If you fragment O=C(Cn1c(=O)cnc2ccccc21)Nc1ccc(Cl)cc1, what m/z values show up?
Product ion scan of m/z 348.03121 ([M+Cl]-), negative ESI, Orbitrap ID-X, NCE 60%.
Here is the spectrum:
92.05000 | 6
117.04517 | 8
129.04494 | 7
131.06067 | 100
145.03990 | 37
147.05554 | 8
159.05554 | 61
185.03493 | 5
